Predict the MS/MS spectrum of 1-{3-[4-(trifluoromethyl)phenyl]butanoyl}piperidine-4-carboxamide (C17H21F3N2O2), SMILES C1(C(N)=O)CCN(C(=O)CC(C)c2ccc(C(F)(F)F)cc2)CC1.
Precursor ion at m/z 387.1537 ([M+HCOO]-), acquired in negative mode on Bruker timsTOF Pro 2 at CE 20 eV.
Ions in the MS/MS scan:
321.1417   97 = C17H19F2N2O2-
341.1339   13
341.1478   100 = C17H20F3N2O2-
369.1047   4
387.1493   12
CCS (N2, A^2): 189.7
